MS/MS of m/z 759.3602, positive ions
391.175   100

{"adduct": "[2M+Na]+", "formula": "C20H24N4O3", "instrument": "Bruker timsTOF Pro 2", "collision_energy": "20/40/60 eV combined", "ccs": "260.2"}
